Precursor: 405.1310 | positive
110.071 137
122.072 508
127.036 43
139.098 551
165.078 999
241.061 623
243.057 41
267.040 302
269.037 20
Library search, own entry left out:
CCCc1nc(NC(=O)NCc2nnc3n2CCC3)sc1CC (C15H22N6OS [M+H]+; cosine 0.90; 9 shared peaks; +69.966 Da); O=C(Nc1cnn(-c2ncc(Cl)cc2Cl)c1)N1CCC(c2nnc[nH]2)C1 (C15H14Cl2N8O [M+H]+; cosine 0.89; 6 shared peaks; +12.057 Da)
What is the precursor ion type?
[M+H]+
Formula:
C18H18F2N6OS
Proposed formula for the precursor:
C18H19F2N6OS+
Can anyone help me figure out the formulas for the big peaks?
241.061 C11H11F2N2S+; 165.078 C7H9N4O+; 139.098 C6H11N4+
Annotated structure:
Cc1nc(NC(=O)NCc2nnc3n2CCC3)sc1Cc1ccc(F)cc1F
Which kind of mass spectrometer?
Bruker timsTOF Pro 2
Energy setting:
40 eV
Collision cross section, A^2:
201.7
